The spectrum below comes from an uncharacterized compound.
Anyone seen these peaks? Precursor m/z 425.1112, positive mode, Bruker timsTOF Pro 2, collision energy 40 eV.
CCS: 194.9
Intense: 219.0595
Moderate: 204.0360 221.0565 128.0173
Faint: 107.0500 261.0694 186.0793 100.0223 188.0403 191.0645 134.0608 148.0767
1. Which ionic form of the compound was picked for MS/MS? [M+H]+
2. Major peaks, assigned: 261.0694 C13H13N2O2S+; 219.0595 C11H11N2OS+; 204.0360 C10H8N2OS+; 107.0500 C7H7O+; 100.0223 C4H6NS+
3. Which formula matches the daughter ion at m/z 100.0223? C4H6NS+
4. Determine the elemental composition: C21H20N4O2S2
5. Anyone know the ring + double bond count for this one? 14
6. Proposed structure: COc1ccccc1N(C(C)=O)c1nc(CSc2nc(C)cc(C)c2C#N)cs1
7. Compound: N-(4-{[(3-cyano-4,6-dimethylpyridin-2-yl)sulfanyl]methyl}-1,3-thiazol-2-yl)-N-(2-methoxyphenyl)acetamide
